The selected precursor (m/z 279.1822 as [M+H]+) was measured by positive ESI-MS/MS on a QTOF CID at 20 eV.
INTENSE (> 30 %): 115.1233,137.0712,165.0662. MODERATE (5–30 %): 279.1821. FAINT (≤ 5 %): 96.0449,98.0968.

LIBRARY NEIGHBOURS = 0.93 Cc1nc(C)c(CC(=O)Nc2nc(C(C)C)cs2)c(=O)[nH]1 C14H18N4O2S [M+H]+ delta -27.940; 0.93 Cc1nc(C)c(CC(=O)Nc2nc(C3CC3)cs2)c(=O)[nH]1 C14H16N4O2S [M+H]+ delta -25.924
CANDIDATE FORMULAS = C14H22N4O2 (+2.3 ppm), C14H30OS2 (+4.0 ppm), C13H27ClN2O2 (-4.3 ppm), C9H23ClN8 (+5.4 ppm), C11H26N4O2S (-9.8 ppm); 8 CHNOPSFCl formulas within 10 ppm
FORMULA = C14H22N4O2
GROUPS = amide; secondary amine; piperazine; pyrimidine
SMILES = Cc1nc(C)c(CC(=O)N2CC(C)NC(C)C2)c(=O)[nH]1
